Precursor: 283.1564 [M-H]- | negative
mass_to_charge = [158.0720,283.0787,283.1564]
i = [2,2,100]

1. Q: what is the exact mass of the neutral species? 284.1637
2. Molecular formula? C16H20N4O
3. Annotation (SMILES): O=C(CCC1CCNC1)Nc1ccc(-n2cccn2)cc1
4. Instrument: Orbitrap ID-X
5. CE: NCE 20%
